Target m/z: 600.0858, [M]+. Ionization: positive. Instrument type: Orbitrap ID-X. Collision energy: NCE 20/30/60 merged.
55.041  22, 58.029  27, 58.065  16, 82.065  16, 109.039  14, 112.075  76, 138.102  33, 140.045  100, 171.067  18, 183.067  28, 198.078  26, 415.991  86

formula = C24H24BrClN9O3+
diagnostic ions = 58.065 = dimethyliminium
name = Tarloxotinib
smiles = Cn1cnc([N+](=O)[O-])c1C[N+](C)(C)CC=CC(=O)Nc1cc2c(Nc3ccc(Cl)c(Br)c3)ncnc2cn1
